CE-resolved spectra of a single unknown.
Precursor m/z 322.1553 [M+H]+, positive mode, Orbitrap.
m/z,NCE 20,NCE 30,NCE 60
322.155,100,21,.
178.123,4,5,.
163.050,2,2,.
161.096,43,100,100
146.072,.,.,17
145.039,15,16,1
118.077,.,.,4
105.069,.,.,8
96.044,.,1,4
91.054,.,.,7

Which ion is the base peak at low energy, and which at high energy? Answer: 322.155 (C19H20N3O2+) and 161.096 (C11H13O+), respectively.
1. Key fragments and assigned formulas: 161.096 C11H13O+; 145.039 C8H5N2O+
2. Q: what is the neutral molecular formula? C19H19N3O2
3. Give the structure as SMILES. c1(-c2cc(NC(=O)c3ccc(C(C)(C)C)cc3)on2)ccccn1
4. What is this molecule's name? 4-TERT-BUTYL-N-[3-(PYRIDIN-2-YL)-1,2-OXAZOL-5-YL]BENZAMIDE
